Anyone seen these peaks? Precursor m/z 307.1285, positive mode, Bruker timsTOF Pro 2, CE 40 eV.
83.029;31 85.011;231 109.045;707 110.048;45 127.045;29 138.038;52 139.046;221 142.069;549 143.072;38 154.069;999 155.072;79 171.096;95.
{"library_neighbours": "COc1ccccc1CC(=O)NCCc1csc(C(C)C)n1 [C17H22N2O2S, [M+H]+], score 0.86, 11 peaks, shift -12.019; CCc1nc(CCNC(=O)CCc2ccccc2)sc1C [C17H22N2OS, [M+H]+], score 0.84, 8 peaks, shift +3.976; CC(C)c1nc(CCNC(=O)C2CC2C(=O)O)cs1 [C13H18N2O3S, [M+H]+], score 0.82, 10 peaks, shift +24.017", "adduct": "[M+H]+", "formula": "C16H19FN2OS", "fragments": "154.069 C8H12NS+; 142.069 C7H12NS+; 139.046 C7H9NS+; 138.038 C7H8NS+; 109.045 C7H6F+", "diagnostic_ions": "109.045 = fluorobenzyl", "rdbe": "8", "smiles": "CC(C)c1nc(CCNC(=O)Cc2ccc(F)cc2)cs1"}
